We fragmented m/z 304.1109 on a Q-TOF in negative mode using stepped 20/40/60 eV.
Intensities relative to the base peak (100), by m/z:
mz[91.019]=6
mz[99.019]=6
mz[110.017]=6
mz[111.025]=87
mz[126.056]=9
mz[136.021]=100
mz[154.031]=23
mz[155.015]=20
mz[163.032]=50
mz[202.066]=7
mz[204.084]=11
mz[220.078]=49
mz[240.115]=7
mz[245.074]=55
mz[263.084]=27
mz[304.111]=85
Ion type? [M-H]-
State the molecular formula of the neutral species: C15H16FN3O3
Proposed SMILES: Cc1noc(C2CCCCN2C(=O)c2cc(F)ccc2O)n1
Proper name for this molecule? 4-fluoro-2-[2-(3-methyl-1,2,4-oxadiazol-5-yl)piperidine-1-carbonyl]phenol
